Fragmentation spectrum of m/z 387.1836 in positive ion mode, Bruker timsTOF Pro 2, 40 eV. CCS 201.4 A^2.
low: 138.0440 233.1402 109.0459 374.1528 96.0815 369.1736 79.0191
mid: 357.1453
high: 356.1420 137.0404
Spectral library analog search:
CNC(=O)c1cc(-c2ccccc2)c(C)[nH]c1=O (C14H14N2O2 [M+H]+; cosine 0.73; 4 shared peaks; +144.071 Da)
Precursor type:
[M+H]+
What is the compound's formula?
C20H23FN4O3
Structure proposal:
CNC(=O)c1cc2n(n1)CC1(CCN(C(=O)c3cc(C)ccc3F)CC1)OC2
